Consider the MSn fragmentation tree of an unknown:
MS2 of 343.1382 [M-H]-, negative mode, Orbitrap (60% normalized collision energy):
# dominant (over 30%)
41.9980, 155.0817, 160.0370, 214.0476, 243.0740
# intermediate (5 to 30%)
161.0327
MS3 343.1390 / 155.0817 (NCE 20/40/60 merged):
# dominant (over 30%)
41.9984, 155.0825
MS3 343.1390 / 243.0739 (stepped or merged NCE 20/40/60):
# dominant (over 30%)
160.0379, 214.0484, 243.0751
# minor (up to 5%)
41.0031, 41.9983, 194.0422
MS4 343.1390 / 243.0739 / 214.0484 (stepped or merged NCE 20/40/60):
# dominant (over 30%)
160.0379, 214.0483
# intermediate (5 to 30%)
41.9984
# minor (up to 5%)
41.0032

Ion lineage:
C15H18F3N4O2-, minus C8H7F3N2 gives C7H11N2O2-
Question: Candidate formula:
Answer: C15H19F3N4O2
Question: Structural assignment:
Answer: CC(C)CNC(=O)N1CCN(c2ccnc(C(F)(F)F)c2)C(=O)C1
